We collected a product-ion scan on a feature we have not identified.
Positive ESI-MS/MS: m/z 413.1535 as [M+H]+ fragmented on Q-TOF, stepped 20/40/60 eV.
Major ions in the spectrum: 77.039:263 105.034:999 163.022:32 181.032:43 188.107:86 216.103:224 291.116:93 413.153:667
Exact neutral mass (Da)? 412.1457. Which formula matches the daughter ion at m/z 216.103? C13H14NO2+. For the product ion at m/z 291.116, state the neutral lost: C7H6O2. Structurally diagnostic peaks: 105.034 = benzoyl; 77.039 = phenyl. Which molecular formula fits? C22H24N2O4S. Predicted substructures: amide, benzene ring, piperidine. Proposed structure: O=C(NCc1ccc2c(c1)CCS2(=O)=O)C1CCCN(C(=O)c2ccccc2)C1.
